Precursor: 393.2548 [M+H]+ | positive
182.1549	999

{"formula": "C25H32N2O2", "fragments": "182.1549 C11H20NO+", "rdbe": "11", "smiles": "CC(C(=O)Nc1ccccc1Cc1ccccc1)N1CCC2(CCOCC2)CC1", "instrument": "Bruker timsTOF Pro 2", "collision_energy": "40 eV", "ccs": "200.9"}
